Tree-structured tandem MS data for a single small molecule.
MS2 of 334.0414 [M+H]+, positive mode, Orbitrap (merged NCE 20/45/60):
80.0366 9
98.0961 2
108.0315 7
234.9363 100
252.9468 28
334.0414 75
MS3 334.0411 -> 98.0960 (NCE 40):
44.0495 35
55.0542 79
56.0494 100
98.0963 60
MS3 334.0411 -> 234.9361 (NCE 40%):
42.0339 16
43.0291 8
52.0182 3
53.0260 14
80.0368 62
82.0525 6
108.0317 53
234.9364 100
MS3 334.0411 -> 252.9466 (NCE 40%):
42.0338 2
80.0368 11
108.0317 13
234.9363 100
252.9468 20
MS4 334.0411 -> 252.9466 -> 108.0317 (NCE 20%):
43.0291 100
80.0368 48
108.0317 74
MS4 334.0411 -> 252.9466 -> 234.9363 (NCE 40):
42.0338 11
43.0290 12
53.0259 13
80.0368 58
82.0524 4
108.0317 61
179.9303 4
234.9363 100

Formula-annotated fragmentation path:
C11H17IN3O+ -(C5H5IN2O)-> C6H12N+
C11H17IN3O+ -(C6H13N)-> C5H4IN2O+
Formula: C11H16IN3O
Smiles: Cn1cc(I)c(C(=O)N2CCCCCC2)n1
